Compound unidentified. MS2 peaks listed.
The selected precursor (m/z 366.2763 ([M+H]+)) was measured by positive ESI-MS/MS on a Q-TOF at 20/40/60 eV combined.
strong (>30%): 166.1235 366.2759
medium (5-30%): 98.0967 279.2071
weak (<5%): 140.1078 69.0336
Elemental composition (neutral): C20H35N3O3
Annotated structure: C1COCCN1CC1CCCCN1C(=O)CC(C)NC(=O)C1CCCC1
